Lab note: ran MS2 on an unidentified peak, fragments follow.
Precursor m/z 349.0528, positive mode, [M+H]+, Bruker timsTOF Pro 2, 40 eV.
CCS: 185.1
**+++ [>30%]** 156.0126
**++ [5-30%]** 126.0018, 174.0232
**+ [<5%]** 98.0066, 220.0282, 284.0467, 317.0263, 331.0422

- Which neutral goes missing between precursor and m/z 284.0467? CH4ClN
- Formula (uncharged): C15H13ClN4O2S
- Which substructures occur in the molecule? amide, methoxy, benzene ring, pyrazole, thiazole, aryl chloride
- SMILES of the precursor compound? c1cccc(-n2cc(NC(=O)c3csc(COC)n3)cn2)c1Cl
